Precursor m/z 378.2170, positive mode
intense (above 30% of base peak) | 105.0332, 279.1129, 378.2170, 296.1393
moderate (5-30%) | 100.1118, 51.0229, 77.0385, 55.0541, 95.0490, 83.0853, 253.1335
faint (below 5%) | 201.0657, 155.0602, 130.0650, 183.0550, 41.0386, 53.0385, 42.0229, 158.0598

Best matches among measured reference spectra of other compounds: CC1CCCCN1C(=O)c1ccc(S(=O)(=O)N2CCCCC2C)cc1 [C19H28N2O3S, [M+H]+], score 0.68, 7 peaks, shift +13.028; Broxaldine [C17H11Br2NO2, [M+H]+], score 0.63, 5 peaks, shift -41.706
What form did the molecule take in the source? [M+H]+
Determine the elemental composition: C23H27N3O2
State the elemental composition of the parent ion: C23H28N3O2+
What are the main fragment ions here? 296.1393 C17H18N3O2+, 279.1129 C17H15N2O2+, 105.0332 C7H5O+, 100.1118 C6H14N+, 95.0490 C6H7O+, 77.0385 C6H5+, 55.0541 C4H7+, 51.0229 C4H3+
Which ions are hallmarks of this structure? 105.0332 = benzoyl, 77.0385 = phenyl
Best-matching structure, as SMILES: O=C(Nc1ccc2c(c1)CN(C(=O)c1ccccc1)CC2)NC1CCCCC1
MS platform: Orbitrap ID-X, MSn scans merged into one pseudo-MS2
Which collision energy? stepped or merged NCE 20/30/40/60
